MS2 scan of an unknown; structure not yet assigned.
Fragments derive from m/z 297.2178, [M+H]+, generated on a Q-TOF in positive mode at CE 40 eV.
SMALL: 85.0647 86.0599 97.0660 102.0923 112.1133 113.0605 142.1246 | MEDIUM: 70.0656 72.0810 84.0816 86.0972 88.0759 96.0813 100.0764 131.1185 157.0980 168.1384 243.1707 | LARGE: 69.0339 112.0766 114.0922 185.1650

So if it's [M+H]+, the molecule itself is 297.2178 - 1.0073 = 296.2105 Da.
10 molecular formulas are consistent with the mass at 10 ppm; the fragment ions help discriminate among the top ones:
C9H28N8OS -0.5 ppm, 72%
C16H28N2O3 +1.8 ppm, 100%
C10H29N6O2P +5.3 ppm, 70%
C14H25FN6 -6.6 ppm, 86%
The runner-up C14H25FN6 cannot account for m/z 157.0980, which C16H28N2O3 explains as C7H13N2O2+.
Fragment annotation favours C16H28N2O3, with a +1.8 ppm error and RDBE of 4.
Sub-formulas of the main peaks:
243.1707 C12H23N2O3+, loss of C4H6
185.1650 C10H21N2O+, loss of C6H8O2
157.0980 C7H13N2O2+, loss of C9H16O
131.1185 C6H15N2O+, loss of C10H14O2
114.0922 C6H12NO+, loss of C10H17NO2
112.0766 C6H10NO+, loss of C10H19NO2
100.0764 C5H10NO+, loss of C11H19NO2; methylene-morpholinium
86.0972 C5H12N+, loss of C11H17NO3
69.0339 C4H5O+, loss of C12H24N2O2
Rough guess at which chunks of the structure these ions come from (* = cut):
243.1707 *N(CC1CN(C)CCO1)C(=O)C1CCOC1C
185.1650 *N(CC1CC1)CC1CN(C)CCO1
157.0980 *C(=O)N(*)CC1CN(C)CCO1
131.1185 *N(*)CC1CN(C)CCO1
Output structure CC1OCCC1C(=O)N(CC1CC1)CC1CN(C)CCO1, formula C16H28N2O3.
